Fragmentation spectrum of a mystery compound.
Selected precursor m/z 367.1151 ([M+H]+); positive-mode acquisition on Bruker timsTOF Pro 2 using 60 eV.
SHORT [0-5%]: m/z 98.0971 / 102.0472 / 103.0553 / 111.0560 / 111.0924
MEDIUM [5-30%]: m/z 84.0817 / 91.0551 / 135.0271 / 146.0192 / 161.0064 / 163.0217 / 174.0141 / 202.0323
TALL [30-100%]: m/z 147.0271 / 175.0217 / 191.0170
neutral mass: 366.1072
precursor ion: C17H23N2O3S2+
fragments: 175.0217 C10H7OS+, 161.0064 C9H5OS+, 147.0271 C9H7S+, 146.0192 C9H6S+, 135.0271 C8H7S+
diagnostic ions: 84.0817 = tetrahydropyridinium (piperidine type)
formula: C17H22N2O3S2
rdbe: 8
groups: amide, secondary amine, benzene ring, piperidine, thiophene
smiles: c12ccccc1c(CS(C)(=O)=O)c(C(=O)N1CCCC(NC)C1)s2
name: 1-[3-(methanesulfonylmethyl)-1-benzothiophene-2-carbonyl]-N-methylpiperidin-3-amine
